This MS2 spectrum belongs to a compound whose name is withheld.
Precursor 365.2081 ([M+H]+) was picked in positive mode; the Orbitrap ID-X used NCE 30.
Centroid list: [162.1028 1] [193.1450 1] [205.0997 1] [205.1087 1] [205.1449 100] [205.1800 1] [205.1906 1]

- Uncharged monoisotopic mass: 364.2012
- The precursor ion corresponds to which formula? C20H25N6O+
- Interpreted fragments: 205.1449 C11H17N4+
- What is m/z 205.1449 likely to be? C11H17N4+
- What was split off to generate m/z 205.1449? C9H8N2O
- Formula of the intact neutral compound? C20H24N6O
- IHD? 12
- Substructure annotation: tertiary amine; benzene ring; piperidine
- Can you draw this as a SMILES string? c1ccc(-c2noc(CCN3CCCC(c4n[nH]c(C5CC5)n4)C3)n2)cc1
- Which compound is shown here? 3-(5-cyclopropyl-1H-1,2,4-triazol-3-yl)-1-[2-(3-phenyl-1,2,4-oxadiazol-5-yl)ethyl]piperidine
